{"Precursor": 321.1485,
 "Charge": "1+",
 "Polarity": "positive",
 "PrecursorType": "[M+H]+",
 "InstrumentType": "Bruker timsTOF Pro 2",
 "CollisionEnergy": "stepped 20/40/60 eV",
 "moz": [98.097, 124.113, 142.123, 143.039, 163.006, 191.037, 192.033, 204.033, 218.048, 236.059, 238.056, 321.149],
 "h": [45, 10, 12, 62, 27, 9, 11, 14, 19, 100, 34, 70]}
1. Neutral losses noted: C5H11N (piperidine) to 236.059
2. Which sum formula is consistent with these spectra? C16H21ClN4O
3. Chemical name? 2-[(6-chloroquinoxalin-2-yl)amino]-3-(piperidin-1-yl)propan-1-ol
4. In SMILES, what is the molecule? OCC(CN1CCCCC1)Nc1cnc2cc(Cl)ccc2n1
